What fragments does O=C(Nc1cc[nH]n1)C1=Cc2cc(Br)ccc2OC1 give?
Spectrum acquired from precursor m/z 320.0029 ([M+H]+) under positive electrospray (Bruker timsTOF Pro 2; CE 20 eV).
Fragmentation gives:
# abundant [over 30%]
236.9553 [C10H6BrO2+]; 320.0026 [C13H11BrN3O2+]; 110.0352 [C4H4N3O+]
# less abundant [5 to 30%]
301.9928 [C13H9BrN3O+]; 132.0576 [C7H6N3+]; 265.9924; 241.0846 [C13H11N3O2+]
# low abundance [up to 5%]
240.0776 [C13H10N3O2+]; 210.9637 [C8H6BrNO+]
CCS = 167.1
